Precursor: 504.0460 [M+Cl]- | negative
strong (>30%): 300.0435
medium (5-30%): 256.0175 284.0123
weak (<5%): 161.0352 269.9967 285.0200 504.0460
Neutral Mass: 469.0766
Formula: C22H19N3O5S2
Smiles: c1(OCc2ccccc2S(C)(=O)=O)cc(-n2cnc3cc(OC)c(OC)cc32)sc1C#N
Instrument: Orbitrap ID-X
Collision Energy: stepped or merged NCE 15/20/60
